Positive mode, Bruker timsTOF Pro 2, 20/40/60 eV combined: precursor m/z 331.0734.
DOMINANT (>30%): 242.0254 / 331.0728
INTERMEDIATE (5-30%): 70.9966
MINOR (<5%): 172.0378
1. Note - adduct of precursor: [M+H]+
2. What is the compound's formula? C14H13F3N2O2S
3. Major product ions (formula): 242.0254 C11H7F3NS+
4. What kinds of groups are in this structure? amide; methoxy; benzene ring; thiazole; trifluoromethyl
5. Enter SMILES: COCC(=O)NCc1csc(-c2ccc(C(F)(F)F)cc2)n1
